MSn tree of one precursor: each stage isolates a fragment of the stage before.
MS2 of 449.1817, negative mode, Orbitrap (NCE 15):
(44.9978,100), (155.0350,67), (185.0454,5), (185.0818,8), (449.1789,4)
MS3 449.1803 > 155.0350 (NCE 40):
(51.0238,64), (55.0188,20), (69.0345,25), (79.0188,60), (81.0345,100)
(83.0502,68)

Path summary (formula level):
C23H29O9- -(C16H22O5)-> C7H7O4-
1. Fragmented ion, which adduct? [M+HCOO]-
2. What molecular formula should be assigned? C22H28O7
3. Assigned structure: COC(=O)C=CC=CC(=O)OC1C=C2COC(=O)C2(O)C2(C)CCCC(C)(C)C12
